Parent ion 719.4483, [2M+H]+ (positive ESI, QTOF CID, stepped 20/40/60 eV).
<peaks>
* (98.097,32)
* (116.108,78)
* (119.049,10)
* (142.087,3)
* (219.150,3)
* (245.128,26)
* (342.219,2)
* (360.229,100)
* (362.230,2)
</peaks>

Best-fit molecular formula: C20H29N3O3. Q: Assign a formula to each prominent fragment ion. 360.229 C20H30N3O3+, 116.108 C6H14NO+, 98.097 C6H12N+. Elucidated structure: Cc1ccc(C(=O)N2CCC(NC(=O)N3CCCC(C)(O)C3)CC2)cc1.
